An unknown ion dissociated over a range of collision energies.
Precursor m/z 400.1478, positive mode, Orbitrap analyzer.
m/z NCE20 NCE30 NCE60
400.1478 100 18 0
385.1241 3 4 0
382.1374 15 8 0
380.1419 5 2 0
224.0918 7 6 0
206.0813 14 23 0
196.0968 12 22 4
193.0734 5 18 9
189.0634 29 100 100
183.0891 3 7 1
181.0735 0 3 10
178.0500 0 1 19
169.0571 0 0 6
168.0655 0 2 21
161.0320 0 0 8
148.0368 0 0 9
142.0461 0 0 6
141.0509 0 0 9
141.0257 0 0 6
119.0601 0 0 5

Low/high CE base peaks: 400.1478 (C18H21F3N3O4+) / 189.0634 (C8H8F3N2+).
{"adduct": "[M+H]+", "formula": "C18H20F3N3O4", "smiles": "COc1cc(NC(=O)Cn2nc(C(F)(F)F)c3c2CCC3)cc(OC)c1OC"}
